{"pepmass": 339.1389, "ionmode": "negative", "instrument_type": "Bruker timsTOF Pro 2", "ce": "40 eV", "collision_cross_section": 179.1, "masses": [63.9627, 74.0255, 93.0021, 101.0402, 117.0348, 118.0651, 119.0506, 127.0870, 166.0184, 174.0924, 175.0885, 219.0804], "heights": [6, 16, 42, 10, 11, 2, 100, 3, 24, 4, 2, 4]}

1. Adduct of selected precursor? [M-H]-
2. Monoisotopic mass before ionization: 340.1457
3. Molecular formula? C16H24N2O4S
4. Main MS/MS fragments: 219.0804 C8H15N2O3S-, 174.0924 C11H12NO-, 127.0870 C6H11N2O-, 119.0506 C8H7O-, 117.0348 C8H5O-, 101.0402 C8H5-, 93.0021 C2H5O2S-, 63.9627 O2S-
5. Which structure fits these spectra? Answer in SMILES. N1(C(=O)CNS(=O)(=O)CC)CC(c2ccccc2)OCC1(C)C
6. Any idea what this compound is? N-[2-(5,5-dimethyl-2-phenylmorpholin-4-yl)-2-oxoethyl]ethane-1-sulfonamide
